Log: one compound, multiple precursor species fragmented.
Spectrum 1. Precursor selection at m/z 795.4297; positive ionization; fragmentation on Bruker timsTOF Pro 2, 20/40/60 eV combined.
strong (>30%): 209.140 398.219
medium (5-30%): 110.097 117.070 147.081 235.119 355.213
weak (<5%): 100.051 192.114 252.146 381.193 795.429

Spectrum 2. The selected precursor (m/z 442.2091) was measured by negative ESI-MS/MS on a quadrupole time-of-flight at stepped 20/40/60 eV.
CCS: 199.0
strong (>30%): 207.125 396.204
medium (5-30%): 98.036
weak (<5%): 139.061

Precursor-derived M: 397.2112 from 795.4297 as [2M+H]+; 397.2109 from 442.2091 as [M+HCOO]-.
{"formula": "C21H27N5O3", "fragments": "from the [2M+H]+ precursor, 398.219 C21H28N5O3+; 235.119 C11H15N4O2+; 209.140 C10H17N4O+; 147.081 C10H11O+; 110.097 C7H12N+", "smiles": "Cn1c(C2C(C3CC3)CCN2C(=O)NCc2cccc3c2CCOC3)n[nH]c1=O"}
